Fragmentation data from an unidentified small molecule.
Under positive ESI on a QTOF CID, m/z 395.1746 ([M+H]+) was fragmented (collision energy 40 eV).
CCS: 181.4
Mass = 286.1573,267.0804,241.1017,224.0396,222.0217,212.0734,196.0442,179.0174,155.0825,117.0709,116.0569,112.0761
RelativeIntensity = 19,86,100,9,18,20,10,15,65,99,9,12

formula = C18H26N4O4S
smiles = CN(C)S(=O)(=O)c1cccc2c1CCN(C(=O)NCC1(C)CCC(=O)N1)C2
